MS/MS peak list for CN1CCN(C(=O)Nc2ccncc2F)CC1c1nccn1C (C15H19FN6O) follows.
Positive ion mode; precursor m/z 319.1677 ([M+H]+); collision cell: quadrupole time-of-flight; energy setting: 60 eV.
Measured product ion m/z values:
m/z (Th) | RelativeIntensity
139.0312 | 39
119.0248 | 3
99.0920 | 14
97.0765 | 100
96.0685 | 6
91.0292 | 2
83.0610 | 43
82.0529 | 11
81.0449 | 3
70.0656 | 2
CCS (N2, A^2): 172.4
